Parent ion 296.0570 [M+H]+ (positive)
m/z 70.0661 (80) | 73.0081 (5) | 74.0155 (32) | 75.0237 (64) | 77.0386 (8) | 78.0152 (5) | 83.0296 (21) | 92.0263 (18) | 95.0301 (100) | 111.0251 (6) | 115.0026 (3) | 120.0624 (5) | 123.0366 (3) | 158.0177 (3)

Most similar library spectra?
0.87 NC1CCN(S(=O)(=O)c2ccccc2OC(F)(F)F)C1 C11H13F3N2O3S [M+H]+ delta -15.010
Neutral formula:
C11H12F3NO3S
Annotate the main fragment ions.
77.0386 C6H5+; 74.0155 C6H2+; 70.0661 C4H8N+
Top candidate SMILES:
O=S(=O)(c1ccccc1OC(F)(F)F)N1CCCC1
Instrument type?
Bruker timsTOF Pro 2
Which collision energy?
60 eV
Collision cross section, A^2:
150.1
